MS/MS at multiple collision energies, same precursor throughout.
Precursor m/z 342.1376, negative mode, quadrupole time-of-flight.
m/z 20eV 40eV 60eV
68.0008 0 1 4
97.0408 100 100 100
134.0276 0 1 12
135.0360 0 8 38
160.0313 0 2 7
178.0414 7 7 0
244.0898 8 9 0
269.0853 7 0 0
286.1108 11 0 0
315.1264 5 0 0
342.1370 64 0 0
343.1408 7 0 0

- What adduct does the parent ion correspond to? [M-H]-
- What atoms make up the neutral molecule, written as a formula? C17H18FN5O2
- Identify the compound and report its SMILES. CCc1nc(C2CCCCN2C(=O)c2cc(F)cc3[nH]cnc23)no1
